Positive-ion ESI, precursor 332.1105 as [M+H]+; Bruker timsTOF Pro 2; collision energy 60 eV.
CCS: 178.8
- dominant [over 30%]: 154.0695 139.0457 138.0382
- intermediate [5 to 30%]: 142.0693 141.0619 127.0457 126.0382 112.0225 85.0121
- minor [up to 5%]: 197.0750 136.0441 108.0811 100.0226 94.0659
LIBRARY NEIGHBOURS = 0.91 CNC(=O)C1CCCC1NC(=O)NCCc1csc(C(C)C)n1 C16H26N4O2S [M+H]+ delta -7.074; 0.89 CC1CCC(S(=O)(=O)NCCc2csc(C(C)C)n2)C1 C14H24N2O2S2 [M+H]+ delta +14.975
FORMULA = C13H21N3O3S2
FRAGMENTS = 154.0695 C8H12NS+, 139.0457 C7H9NS+, 138.0382 C7H8NS+
SMILES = CC(C)c1nc(CCNC(=O)NC2CCS(=O)(=O)C2)cs1
